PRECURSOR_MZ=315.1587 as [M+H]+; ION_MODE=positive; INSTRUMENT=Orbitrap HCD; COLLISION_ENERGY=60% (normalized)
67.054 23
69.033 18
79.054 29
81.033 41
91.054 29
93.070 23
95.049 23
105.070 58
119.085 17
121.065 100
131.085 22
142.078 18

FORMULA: C19H22O4
PRECURSOR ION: C19H23O4+
RDBE: 9
CLASS: Prenol lipids / Diterpenoids
SMILES: c1cocc1C1OCC2(C1=O)C(C)CCC1C(C)=CC(=O)CC12
NAME: cis-Dehydrocrotonin
